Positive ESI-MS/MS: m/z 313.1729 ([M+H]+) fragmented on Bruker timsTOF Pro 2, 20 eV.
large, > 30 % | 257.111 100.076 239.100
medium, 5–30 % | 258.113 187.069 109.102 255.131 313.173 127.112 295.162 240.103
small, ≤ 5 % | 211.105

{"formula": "C16H22F2N2O2", "smiles": "C1(C)(C)OC(C)(C)CC1NCC(=O)Nc1cc(F)ccc1F"}
